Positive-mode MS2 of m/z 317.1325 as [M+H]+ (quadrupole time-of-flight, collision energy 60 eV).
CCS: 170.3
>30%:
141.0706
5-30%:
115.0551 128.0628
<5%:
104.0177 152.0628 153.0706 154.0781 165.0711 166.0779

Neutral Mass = 316.1245
Candidate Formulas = C17H20N2O2S (+2.1 ppm), C16H22ClFO3 (+3.4 ppm), C12H21ClN6S (+4.8 ppm), C19H18F2O2 (-7.2 ppm), C10H21FN2O8 (-9.4 ppm); 52 CHNOPSFCl formulas within 10 ppm
Formula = C17H20N2O2S
Precursor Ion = C17H21N2O2S+
Groups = amide; thioether; benzene ring
Smiles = C(SCC(=O)NC(C)Cc1ccc2ccccc2c1)C(N)=O
Name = 2-[(carbamoylmethyl)sulfanyl]-N-[1-(naphthalen-2-yl)propan-2-yl]acetamide
